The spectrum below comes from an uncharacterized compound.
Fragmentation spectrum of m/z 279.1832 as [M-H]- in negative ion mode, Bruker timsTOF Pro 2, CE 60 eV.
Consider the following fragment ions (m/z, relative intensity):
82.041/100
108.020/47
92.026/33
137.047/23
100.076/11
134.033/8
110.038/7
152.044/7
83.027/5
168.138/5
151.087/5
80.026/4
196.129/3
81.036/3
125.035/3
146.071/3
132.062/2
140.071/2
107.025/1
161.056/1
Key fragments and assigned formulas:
137.047 C5H5N4O-; 108.020 C4H2N3O-; 100.076 C5H10NO-; 92.026 C4H2N3-; 82.041 C3H4N3-
What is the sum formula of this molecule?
C14H24N4O2
Unsaturation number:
5
Groups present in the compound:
amide, pyrazole
Best-matching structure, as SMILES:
c1[nH]ncc1NC(=O)C(CC(C)C)NC(=O)C(C)(C)C
